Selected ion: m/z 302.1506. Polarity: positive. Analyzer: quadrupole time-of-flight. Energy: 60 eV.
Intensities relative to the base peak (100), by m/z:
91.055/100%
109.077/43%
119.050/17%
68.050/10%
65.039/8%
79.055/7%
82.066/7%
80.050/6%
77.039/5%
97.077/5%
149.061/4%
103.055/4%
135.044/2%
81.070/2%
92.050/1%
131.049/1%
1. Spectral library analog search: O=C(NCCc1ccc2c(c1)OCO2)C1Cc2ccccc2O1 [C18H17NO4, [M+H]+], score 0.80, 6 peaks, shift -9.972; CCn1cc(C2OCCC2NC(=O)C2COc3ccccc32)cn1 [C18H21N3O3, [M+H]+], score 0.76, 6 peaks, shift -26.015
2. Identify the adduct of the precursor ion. [M+H]+
3. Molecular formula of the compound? C16H19N3O3
4. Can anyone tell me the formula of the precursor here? C16H20N3O3+
5. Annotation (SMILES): Cc1cc(C)n(CC(=O)NCCc2ccc3c(c2)OCO3)n1
6. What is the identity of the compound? N-[2-(1,3-dioxaindan-5-yl)ethyl]-2-(3,5-dimethyl-1H-pyrazol-1-yl)acetamide
